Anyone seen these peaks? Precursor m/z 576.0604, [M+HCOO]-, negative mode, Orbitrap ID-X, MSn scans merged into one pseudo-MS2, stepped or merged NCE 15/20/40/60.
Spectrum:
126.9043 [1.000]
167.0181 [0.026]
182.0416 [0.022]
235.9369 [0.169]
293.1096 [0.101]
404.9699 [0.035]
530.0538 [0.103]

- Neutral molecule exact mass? 531.0631
- What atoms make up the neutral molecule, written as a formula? C21H21F3IN3O2
- NEUTRAL_LOSSES: CH2O2 (formic acid from the adduct) to 530.0538
- What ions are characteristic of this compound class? 126.9043 = iodide
- Which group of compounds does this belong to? Benzenoids > Benzene and substituted derivatives > Benzoic acids and derivatives
- Propose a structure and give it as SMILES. O=C(c1ccc(F)c(F)c1Nc1ccc(I)cc1F)N1CC(O)(C2CCCCN2)C1
- Identify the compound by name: Cobimetinib
